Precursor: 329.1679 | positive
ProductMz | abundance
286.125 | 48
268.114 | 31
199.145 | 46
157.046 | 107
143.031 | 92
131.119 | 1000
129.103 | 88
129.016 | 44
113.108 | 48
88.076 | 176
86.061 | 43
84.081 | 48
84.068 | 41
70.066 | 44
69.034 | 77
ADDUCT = [M+H]+
NEUTRAL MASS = 328.1598
FORMULA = C16H22F2N2O3
PRECURSOR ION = C16H23F2N2O3+
FRAGMENTS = 157.046 C8H7F2O+, 143.031 C7H5F2O+, 131.119 C6H15N2O+, 129.103 C6H13N2O+, 88.076 C4H10NO+
SMILES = C1CN(CCO)CCN1C(=O)CCCOc1ccc(F)cc1F
INSTRUMENT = Bruker timsTOF Pro 2
COLLISION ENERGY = 40 eV
CCS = 173.6
